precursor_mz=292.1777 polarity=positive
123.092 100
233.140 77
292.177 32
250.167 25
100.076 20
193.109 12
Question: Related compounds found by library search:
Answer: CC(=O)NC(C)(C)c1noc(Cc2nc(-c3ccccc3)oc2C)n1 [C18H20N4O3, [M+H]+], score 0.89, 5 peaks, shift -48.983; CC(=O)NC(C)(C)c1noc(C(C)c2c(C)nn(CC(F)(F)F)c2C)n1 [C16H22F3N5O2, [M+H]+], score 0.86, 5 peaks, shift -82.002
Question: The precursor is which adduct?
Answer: [M+H]+
Question: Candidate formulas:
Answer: C11H22FN5O3 (-0.8 ppm), C14H21N5O2 (+3.1 ppm), C9H22ClN9 (+6.0 ppm); 10 CHNOPSFCl formulas within 10 ppm
Question: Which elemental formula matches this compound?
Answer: C14H21N5O2
Question: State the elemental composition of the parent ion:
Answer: C14H22N5O2+
Question: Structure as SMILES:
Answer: c1(C(C)(C)NC(C)=O)noc(C(C)c2c(C)n[nH]c2C)n1
Question: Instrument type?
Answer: Bruker timsTOF Pro 2
Question: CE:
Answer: 20 eV
Question: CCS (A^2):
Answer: 172.0
